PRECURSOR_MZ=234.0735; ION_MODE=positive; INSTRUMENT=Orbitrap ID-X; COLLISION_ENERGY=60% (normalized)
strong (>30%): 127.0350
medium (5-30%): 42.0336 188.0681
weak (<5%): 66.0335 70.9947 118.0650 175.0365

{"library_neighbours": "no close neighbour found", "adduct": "[M+H]+", "formula": "C10H10F3NO2", "precursor_ion": "C10H11F3NO2+", "neutral_losses": "CH2O2 (formic acid (or H2O + CO)) to 188.0681", "smiles": "CNC(C(=O)O)c1ccc(C(F)(F)F)cc1"}
